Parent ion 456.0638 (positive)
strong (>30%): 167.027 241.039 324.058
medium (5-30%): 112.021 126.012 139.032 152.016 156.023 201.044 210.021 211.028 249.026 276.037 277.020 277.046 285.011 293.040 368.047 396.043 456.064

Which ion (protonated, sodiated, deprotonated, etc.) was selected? [M+H]+. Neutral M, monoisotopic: 455.0569. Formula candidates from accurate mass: C16H17N5O7S2 (-0.9 ppm), C10H23Cl2N7O5S2 (-3.1 ppm), C13H24ClFNO9PS (-3.7 ppm), C20H14F4NO5P (+4.3 ppm); 178 CHNOPSFCl formulas within 5 ppm. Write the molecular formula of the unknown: C16H17N5O7S2. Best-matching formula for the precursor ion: C16H18N5O7S2+. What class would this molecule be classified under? Organoheterocyclic compounds > Lactams > Beta lactams. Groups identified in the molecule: carboxylic acid, ester, amide, lactam, thioether, thiazole. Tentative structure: CON=C(C(=O)NC1C(=O)N2C(C(=O)O)=C(COC(C)=O)CSC12)c1csc(N)n1. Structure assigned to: cefotaxime. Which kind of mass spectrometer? Orbitrap ID-X. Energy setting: NCE 15%.
